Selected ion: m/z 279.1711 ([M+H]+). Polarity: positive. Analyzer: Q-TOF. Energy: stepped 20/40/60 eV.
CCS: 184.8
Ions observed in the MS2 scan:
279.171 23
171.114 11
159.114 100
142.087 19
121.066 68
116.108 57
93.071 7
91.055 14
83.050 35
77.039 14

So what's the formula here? C15H22N2O3
What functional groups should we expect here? amide; tertiary amine; benzene ring; morpholine
Best-matching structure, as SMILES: Cc1ccccc1OCCCN1CCOC(C(N)=O)C1
